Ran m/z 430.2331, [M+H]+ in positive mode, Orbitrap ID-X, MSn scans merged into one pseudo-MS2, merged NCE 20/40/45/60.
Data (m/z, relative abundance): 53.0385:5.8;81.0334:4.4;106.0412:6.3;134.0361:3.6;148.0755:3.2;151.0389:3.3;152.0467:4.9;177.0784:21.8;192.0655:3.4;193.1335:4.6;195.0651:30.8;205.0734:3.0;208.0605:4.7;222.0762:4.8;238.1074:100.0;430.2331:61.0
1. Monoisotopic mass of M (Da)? 429.2264
2. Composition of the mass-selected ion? C23H32N3O5+
3. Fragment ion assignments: 238.1074 C12H16NO4+; 195.0651 C10H11O4+; 177.0784 C10H11NO2+; 106.0412 C7H6O+; 53.0385 C4H5+
4. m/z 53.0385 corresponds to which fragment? C4H5+
5. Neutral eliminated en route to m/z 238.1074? C11H16N2O
6. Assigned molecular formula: C23H31N3O5
7. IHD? 10
8. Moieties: amide, methoxy, tertiary amine, aniline nitrogen, benzene ring, piperazine
9. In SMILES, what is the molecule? N1(c2ccccc2OC)CCN(CCNC(=O)c2cc(OC)c(OC)c(OC)c2)CC1
